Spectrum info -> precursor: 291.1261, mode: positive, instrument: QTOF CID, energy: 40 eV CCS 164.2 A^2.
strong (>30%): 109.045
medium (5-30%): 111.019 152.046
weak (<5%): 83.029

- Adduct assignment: [M+H]+
- Anyone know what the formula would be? C14H15FN4O2
- Identify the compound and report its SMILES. COc1cc(NC(=O)N(C)Cc2cccc(F)c2)ncn1
